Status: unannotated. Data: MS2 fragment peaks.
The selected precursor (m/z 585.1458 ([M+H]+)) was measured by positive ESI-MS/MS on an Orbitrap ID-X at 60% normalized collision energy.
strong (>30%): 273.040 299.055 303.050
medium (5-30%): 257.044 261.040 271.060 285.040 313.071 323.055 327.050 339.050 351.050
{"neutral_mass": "584.1377", "precursor_ion": "C25H29O16+", "fragments": "351.050 C19H11O7+, 339.050 C18H11O7+, 327.050 C17H11O7+, 303.050 C15H11O7+, 299.055 C16H11O6+, 285.040 C15H9O6+, 273.040 C14H9O6+, 257.044 C14H9O5+", "formula": "C25H28O16", "rdbe": "12", "class": "Organoheterocyclic compounds / Benzopyrans", "groups": "phenol; alcohol; glycoside; benzene ring", "smiles": "O=c1c2cc(OC3OC(CO)C(O)C(O)C3O)c(O)cc2oc2cc(O)c(C3OC(CO)C(O)C(O)C3O)c(O)c12", "name": "Neomangiferin"}
